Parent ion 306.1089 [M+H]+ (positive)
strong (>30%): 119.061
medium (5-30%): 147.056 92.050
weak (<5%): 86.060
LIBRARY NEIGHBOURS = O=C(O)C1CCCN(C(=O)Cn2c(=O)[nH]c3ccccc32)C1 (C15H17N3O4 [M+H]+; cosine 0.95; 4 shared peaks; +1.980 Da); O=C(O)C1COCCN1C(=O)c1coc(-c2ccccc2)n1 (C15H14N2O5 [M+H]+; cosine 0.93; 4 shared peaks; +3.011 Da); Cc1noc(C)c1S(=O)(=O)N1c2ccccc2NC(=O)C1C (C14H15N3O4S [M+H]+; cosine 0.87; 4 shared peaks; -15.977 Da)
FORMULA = C14H15N3O5
FRAGMENTS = 147.056 C8H7N2O+; 119.061 C7H7N2+; 86.060 C4H8NO+
SMILES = O=C(O)C1COCCN1C(=O)Cn1c(=O)[nH]c2ccccc21
NAME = 4-[2-(2-oxo-2,3-dihydro-1H-1,3-benzodiazol-1-yl)acetyl]morpholine-3-carboxylic acid
INSTRUMENT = Bruker timsTOF Pro 2
COLLISION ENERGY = 60 eV
CCS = 166.7
